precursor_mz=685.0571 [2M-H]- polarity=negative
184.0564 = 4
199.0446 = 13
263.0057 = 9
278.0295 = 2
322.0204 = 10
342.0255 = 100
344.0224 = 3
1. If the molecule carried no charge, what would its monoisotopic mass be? 343.0326
2. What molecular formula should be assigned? C14H11F2NO5S
3. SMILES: COc1cc(F)cc(F)c1S(=O)(=O)Nc1cccc(C(=O)O)c1
4. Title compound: 3-(2,4-difluoro-6-methoxybenzenesulfonamido)benzoic acid
5. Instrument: Bruker timsTOF Pro 2
6. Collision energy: stepped 20/40/60 eV
7. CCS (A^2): 231.9
